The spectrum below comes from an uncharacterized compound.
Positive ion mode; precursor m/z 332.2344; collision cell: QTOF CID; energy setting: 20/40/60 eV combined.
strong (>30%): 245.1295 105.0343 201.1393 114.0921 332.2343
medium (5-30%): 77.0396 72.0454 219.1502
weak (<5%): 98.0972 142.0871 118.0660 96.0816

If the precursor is [M+H]+, then M = 332.2344 - 1.0073 = 331.2271 Da.
Searched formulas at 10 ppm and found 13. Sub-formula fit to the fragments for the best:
C19H29N3O2 +3.5 ppm, 100%
C9H27F2N9O2 +4.7 ppm, 51%
C14H30ClN7 +6.0 ppm, 65%
C12H26FN9O +8.1 ppm, 68%
best_formula=C19H29N3O2 ppm_error=+3.5 rdbe=7
Assigned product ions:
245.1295 C14H17N2O2+, loss of C5H13N
219.1502 C13H19N2O+, loss of C6H11NO
201.1393 C13H17N2+, loss of C6H13NO2
118.0660 C8H8N+, loss of C11H22N2O2
114.0921 C6H12NO+, loss of C13H18N2O
105.0343 C7H5O+, loss of C12H25N3O; benzoyl
98.0972 C6H12N+, loss of C13H18N2O2
77.0396 C6H5+, loss of C13H25N3O2; phenyl
72.0454 C3H6NO+, loss of C16H24N2O
Substructures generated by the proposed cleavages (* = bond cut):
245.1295 *C(=O)N1CCCC(CNC(=O)c2ccccc2)C1
219.1502 *N1CCCC(CNC(=O)c2ccccc2)C1
114.0921 *C(=O)N(CC)C(C)C
105.0343 *C(=O)c1ccccc1
Verdict: CCN(C(=O)N1CCCC(CNC(=O)c2ccccc2)C1)C(C)C (formula C19H29N3O2).
